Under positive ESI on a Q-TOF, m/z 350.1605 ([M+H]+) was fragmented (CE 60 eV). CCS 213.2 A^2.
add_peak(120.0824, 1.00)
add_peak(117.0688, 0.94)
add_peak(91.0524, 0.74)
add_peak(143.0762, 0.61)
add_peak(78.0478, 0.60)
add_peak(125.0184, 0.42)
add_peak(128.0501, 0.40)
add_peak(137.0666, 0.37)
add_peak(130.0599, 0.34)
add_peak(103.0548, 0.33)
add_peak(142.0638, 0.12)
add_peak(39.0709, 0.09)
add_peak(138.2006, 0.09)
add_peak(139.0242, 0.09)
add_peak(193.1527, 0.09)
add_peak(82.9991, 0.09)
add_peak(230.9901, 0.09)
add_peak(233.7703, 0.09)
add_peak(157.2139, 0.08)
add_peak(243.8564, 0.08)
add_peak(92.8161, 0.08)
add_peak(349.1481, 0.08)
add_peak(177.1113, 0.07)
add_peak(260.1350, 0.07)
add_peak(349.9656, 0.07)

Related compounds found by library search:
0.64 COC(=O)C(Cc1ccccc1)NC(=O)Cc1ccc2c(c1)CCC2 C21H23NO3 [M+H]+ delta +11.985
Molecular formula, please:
C19H19N5O2
Proposed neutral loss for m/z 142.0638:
C9H12N4O2
SMILES:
Cc1ccccc1C(=O)NC(C)c1ccc(-n2cc(C(N)=O)nn2)cc1
